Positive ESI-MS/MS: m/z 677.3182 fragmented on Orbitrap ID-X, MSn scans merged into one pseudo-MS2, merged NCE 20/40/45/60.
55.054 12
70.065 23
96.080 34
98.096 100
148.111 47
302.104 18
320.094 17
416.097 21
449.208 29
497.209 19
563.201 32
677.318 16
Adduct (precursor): [M+H]+. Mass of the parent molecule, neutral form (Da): 676.3097. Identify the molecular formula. C35H39F3N8O3. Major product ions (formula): 563.201 C29H26F3N6O3+; 449.208 C27H25N6O+; 148.111 C10H14N+; 98.096 C6H12N+; 96.080 C6H10N+. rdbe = 19. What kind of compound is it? Benzenoids > Benzene and substituted derivatives > Anilides. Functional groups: amide; tertiary amine; aniline nitrogen; benzene ring; piperidine; pyrazole; pyrimidine. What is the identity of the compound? NMS-P715. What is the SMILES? CCc1cccc(CC)c1NC(=O)c1nn(C)c2c1CCc1cnc(Nc3ccc(C(=O)NC4CCN(C)CC4)cc3OC(F)(F)F)nc1-2.
